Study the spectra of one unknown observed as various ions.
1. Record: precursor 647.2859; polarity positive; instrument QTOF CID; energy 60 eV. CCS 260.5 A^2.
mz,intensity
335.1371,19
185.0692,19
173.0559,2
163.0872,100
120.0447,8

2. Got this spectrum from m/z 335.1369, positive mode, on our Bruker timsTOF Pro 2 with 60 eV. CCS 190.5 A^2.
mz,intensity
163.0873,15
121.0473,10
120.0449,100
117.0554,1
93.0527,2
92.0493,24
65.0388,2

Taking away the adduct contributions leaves 312.1483 from 647.2859 as [2M+Na]+, 312.1477 from 335.1369 as [M+Na]+.
- Provide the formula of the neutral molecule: C18H20N2O3
- Which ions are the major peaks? from the [2M+Na]+ precursor, 335.1371 C18H20N2NaO3+, 185.0692 C9H10N2NaO+, 163.0872 C9H11N2O+, 120.0447 C7H6NO+
- Annotated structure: N(CCO)C(=O)c1ccc(NC(=O)c2cc(C)ccc2C)cc1
